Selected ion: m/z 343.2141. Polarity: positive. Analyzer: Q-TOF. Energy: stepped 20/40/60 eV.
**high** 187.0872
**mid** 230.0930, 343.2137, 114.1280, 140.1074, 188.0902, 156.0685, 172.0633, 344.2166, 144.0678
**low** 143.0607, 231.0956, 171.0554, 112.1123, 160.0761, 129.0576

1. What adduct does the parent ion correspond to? [M+H]+
2. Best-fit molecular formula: C19H26N4O2
3. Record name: N-{[1-(4-methoxyphenyl)-1H-pyrazol-3-yl]methyl}azocane-1-carboxamide
4. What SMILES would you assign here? COc1ccc(-n2ccc(CNC(=O)N3CCCCCCC3)n2)cc1
